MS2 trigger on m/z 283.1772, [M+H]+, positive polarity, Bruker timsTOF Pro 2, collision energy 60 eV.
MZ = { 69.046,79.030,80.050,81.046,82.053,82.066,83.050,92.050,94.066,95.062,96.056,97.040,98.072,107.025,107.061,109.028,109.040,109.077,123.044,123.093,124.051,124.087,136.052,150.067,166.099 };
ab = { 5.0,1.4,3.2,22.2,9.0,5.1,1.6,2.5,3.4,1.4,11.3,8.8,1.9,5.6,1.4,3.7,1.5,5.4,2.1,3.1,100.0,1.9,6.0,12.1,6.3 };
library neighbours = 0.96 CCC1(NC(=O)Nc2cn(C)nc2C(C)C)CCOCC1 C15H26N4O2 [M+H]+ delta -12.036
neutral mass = 282.1692
candidate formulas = C13H22N4O3 (+2.6 ppm), C11H24F2N4S (+3.4 ppm), C12H27ClN2O3 (-3.9 ppm); 11 CHNOPSFCl formulas within 10 ppm
formula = C13H22N4O3
smiles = C1COCC1(CO)NC(=O)Nc1cn(C)nc1C(C)C
name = 1-[3-(hydroxymethyl)oxolan-3-yl]-3-[1-methyl-3-(propan-2-yl)-1H-pyrazol-4-yl]urea
